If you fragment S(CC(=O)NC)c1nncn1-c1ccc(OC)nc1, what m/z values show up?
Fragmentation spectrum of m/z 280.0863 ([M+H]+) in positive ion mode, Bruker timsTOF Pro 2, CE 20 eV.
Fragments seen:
167.028 (4), 221.050 (10), 249.045 (100), 280.086 (9)
